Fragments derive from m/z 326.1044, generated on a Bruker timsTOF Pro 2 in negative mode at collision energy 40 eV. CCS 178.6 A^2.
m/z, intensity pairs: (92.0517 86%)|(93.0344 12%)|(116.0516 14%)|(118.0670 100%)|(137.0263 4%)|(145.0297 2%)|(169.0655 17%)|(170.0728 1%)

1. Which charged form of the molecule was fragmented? [M-H]-
2. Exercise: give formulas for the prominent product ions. 169.0655 C12H9O-, 118.0670 C8H8N-, 116.0516 C8H6N-, 93.0344 C6H5O-, 92.0517 C6H6N-
3. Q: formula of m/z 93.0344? C6H5O-
4. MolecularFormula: C18H17NO5
5. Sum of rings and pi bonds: 11
6. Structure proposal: C(=O)(c1ccccc1Oc1ccccc1)N1CCOC(C(=O)O)C1
